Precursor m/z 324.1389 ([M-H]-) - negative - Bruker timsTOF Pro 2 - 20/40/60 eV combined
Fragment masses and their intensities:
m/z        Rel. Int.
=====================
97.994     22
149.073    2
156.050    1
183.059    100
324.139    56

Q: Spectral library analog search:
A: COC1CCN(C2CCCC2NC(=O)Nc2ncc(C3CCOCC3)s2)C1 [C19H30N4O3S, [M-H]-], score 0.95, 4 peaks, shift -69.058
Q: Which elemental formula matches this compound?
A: C15H23N3O3S
Q: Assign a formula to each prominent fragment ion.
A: 183.059 C8H11N2OS-; 97.994 C3H2N2S-
Q: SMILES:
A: CC1(NC(=O)Nc2ncc(C3CCOCC3)s2)CCCOC1
Q: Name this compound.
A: 1-(3-methyloxan-3-yl)-3-[5-(oxan-4-yl)-1,3-thiazol-2-yl]urea
